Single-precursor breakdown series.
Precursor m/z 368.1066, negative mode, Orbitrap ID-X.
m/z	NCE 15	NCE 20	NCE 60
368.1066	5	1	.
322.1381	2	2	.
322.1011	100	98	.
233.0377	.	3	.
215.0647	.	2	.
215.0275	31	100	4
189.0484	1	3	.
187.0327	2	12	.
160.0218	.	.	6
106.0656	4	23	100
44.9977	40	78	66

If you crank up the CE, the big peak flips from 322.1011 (C18H16N3OS-) to 106.0656 (C7H8N-).
Q: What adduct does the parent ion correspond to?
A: [M+HCOO]-
Q: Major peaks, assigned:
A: 322.1011 C18H16N3OS-; 215.0275 C11H7N2OS-; 187.0327 C10H7N2S-; 106.0656 C7H8N-
Q: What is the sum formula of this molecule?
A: C18H17N3OS
Q: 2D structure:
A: Cc1cccc(NC(=O)NCc2cncc(-c3ccsc3)c2)c1
